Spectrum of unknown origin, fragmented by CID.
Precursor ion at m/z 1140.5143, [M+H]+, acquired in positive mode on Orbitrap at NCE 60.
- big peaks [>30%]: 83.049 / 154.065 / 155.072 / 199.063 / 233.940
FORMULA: C20H14I6N2O6
CLASS: Benzenoids > Benzene and substituted derivatives > Benzoic acids and derivatives
SMILES: O=C(CCCCC(=O)Nc1c(I)cc(I)c(C(=O)O)c1I)Nc1c(I)cc(I)c(C(=O)O)c1I
NAME: Iodipamide
